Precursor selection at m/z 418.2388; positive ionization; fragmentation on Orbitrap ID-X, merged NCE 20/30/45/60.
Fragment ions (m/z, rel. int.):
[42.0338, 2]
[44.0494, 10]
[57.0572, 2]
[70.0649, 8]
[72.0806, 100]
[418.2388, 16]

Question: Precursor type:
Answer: [M+H]+
Question: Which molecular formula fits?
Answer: C27H31NO3
Question: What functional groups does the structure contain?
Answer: phenol, alcohol, tertiary amine, benzene ring
Question: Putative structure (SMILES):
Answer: CN(C)CCOc1ccc(C(=C(CCCO)c2ccccc2)c2ccc(O)cc2)cc1
